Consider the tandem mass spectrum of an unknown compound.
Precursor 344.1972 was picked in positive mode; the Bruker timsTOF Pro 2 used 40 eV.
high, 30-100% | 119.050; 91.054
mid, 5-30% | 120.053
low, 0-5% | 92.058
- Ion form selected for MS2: [M+H]+
- What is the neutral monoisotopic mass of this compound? 343.1896
- Which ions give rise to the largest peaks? 119.050 C8H7O+; 91.054 C7H7+
- Fragment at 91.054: C7H7+
- Which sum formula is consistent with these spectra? C19H25N3O3
- Which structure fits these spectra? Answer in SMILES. C(=O)(NC(c1nc(C(C)C)no1)C1CCOCC1)c1ccccc1C
